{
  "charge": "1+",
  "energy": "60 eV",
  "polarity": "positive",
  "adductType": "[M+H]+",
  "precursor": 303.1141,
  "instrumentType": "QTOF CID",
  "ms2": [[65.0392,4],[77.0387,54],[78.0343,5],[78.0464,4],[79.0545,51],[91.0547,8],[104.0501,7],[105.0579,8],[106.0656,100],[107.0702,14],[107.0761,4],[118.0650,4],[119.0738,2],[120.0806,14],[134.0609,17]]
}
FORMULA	C16H15FN2O3
SMILES	CN(C)c1cccc(C(=O)Nc2ccc(F)c(C(=O)O)c2)c1
